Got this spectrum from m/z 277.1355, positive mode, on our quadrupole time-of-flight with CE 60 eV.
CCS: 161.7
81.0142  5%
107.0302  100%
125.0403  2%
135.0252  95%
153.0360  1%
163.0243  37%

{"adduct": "[M+H]+", "formula": "C15H17FN2O2", "fragments": "135.0252 C8H4FO+; 107.0302 C7H4F+", "smiles": "CNC1CCN(C(=O)c2ccc(F)c3occc23)CC1"}
